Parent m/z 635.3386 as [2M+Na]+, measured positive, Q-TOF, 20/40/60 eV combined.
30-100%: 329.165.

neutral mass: 306.1744
formula: C17H23FN2O2
precursor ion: C34H46F2N4NaO4+
